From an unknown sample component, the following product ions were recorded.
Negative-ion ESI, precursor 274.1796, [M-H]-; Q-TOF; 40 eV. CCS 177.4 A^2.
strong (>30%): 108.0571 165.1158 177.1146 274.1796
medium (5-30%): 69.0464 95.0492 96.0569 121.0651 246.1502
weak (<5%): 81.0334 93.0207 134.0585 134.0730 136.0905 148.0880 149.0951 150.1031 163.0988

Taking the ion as [M-H]-, the neutral mass is 274.1796 + 1.0073 = 275.1869 Da.
10 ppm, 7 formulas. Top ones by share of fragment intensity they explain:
C10H22FN7O -0.4 ppm, 70%
C13H21N7 +3.8 ppm, 98%
C17H25NO2 -6.0 ppm, 85%
C10H25N7S -8.5 ppm, 70%
In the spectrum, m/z 149.0951 is attributed to C8H11N3- from C13H21N7, which C17H25NO2 cannot reproduce.
Formula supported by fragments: C13H21N7, +3.8 ppm, RDBE 7.
Fragment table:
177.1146 C9H13N4-, loss of C4H7N3
165.1158 C8H13N4-, loss of C5H7N3
108.0571 C5H6N3-, loss of C8H14N4
96.0569 C4H6N3-, loss of C9H14N4
95.0492 C4H5N3-, loss of C9H15N4
Give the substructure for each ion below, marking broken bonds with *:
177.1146 *CN1CCCCC1c1n[nH]c(C)n1
165.1158 *N1CCCCC1c1n[nH]c(C)n1
108.0571 *Cc1ncnn1CC
96.0569 *c1ncnn1CC
In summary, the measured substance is CCn1ncnc1CN1CCCCC1c1n[nH]c(C)n1, of composition C13H21N7.
